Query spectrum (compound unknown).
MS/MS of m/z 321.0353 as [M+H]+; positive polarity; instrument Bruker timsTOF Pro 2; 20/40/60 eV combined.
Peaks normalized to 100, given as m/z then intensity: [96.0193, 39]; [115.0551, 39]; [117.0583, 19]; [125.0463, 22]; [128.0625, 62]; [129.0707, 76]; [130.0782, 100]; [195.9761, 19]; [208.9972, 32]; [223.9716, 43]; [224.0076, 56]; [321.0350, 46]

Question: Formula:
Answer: C13H13BrN4O
Question: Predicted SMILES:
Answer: O=C(c1c[nH]nn1)N1CCCC1c1cccc(Br)c1
